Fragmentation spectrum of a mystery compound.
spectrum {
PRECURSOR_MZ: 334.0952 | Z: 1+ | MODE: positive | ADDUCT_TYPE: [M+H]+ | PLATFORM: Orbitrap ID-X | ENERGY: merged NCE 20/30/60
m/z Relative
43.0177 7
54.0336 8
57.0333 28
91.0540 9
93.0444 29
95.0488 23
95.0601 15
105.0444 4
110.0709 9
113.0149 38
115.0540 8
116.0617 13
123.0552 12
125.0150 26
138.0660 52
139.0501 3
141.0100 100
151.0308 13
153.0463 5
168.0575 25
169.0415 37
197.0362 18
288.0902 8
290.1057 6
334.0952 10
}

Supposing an [M+H]+ ion, M works out to 334.0952 - 1.0073 = 333.0879 Da.
Elemental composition C16H16ClN3O3 (-0.3 ppm, RDBE 10), picked from 33 formulas within 5 ppm.
Identify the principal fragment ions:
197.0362 C10H10ClO2+, loss of C6H7N3O
169.0415 C9H10ClO+, loss of C7H7N3O2
168.0575 C9H11ClN+, loss of C7H6N2O3
141.0100 C7H6ClO+, loss of C9H11N3O2
138.0660 C6H8N3O+, loss of C10H9ClO2
125.0150 C7H6Cl+, loss of C9H11N3O3; chlorobenzyl
113.0149 C6H6Cl+, loss of C10H11N3O3
93.0444 C5H5N2+, loss of C11H12ClNO3
57.0333 C3H5O+, loss of C13H12ClN3O2
Substructures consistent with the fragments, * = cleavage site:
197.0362 *C(CC)(C(=O)O)c1ccc(Cl)cc1
168.0575 *NC(*)(CC)c1ccc(Cl)cc1
138.0660 *NC(=O)c1ccnc(C)n1
113.0149 *c1ccc(Cl)cc1
The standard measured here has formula C16H16ClN3O3 and structure Cc1nccc(C(=O)NC(CC)(C(=O)O)c2ccc(Cl)cc2)n1.
